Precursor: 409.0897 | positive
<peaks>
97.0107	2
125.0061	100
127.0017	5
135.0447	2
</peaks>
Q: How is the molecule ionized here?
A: [M+H]+
Q: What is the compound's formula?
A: C18H20N2O5S2
Q: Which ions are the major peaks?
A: 125.0061 C6H5OS+
Q: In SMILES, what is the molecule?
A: Cc1ccsc1C(=O)N1CCN(S(=O)(=O)c2ccc3c(c2)OCCO3)CC1
Q: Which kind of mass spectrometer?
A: Bruker timsTOF Pro 2
Q: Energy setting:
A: 40 eV
Q: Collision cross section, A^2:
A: 193.2
